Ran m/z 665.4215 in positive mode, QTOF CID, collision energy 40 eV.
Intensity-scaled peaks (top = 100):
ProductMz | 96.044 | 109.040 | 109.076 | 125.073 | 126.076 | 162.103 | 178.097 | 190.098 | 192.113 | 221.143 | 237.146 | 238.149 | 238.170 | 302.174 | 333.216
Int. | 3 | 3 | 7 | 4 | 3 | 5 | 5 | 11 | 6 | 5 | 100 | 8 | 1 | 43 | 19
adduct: [2M+H]+
neutral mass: 332.2073
formula: C15H24N8O
fragments: 333.216 C15H25N8O+; 302.174 C14H20N7O+; 237.146 C10H17N6O+; 190.098 C10H12N3O+; 109.076 C6H9N2+
rdbe: 8
smiles: CCCn1nnnc1CNC1CC(=O)N(C)C1c1cnn(C)c1C
